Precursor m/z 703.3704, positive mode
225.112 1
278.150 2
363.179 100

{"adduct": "[2M+Na]+", "formula": "C19H24N4O2", "fragments": "363.179 C19H24N4NaO2+", "instrument": "Bruker timsTOF Pro 2", "collision_energy": "60 eV", "ccs": "256.1"}
